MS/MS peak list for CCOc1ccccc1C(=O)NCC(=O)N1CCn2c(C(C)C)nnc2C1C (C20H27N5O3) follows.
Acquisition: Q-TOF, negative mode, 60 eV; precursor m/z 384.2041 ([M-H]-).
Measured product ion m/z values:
tall (over 30%): m/z 93.034 [C6H5O-]; 136.087; 150.058 [C8H8NO2-]
medium (5 to 30%): m/z 99.056 [C4H7N2O-]; 102.034; 118.030 [C7H4NO-]; 120.057 [C6H6N3-]; 120.060 [C8H8O-]; 121.028; 125.036 [C5H5N2O2-]; 132.046 [C8H6NO-]; 133.065; 136.091; 162.055; 162.086; 219.078 [C11H11N2O3-]
short (up to 5%): m/z 83.050 [C5H7O-]; 104.052 [C7H6N-]
Ion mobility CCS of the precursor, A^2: 191.9
